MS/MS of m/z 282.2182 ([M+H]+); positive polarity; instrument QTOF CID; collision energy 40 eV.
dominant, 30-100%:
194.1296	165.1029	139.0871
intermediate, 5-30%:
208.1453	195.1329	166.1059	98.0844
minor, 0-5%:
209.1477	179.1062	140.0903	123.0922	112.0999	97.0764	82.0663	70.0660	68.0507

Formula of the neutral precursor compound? C15H27N3O2. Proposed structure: CC(C)(C#N)C(=O)N1CCN(CC(O)C(C)(C)C)CC1.
